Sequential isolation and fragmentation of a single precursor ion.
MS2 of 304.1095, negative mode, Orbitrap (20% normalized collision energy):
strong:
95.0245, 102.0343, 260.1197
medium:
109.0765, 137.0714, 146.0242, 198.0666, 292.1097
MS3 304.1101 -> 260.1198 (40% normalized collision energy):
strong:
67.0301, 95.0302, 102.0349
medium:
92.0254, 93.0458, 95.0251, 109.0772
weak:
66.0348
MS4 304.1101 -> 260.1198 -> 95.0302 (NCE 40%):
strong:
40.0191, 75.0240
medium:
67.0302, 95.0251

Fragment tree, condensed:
C15H15FN3O3- -(CO2)-> C14H15FN3O- -(C8H11N3O)-> C6H4F-
1. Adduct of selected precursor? [M-H]-
2. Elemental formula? C15H16FN3O3
3. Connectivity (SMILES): CC(C)n1ccc(C(=O)NC(C(=O)O)c2ccccc2F)n1
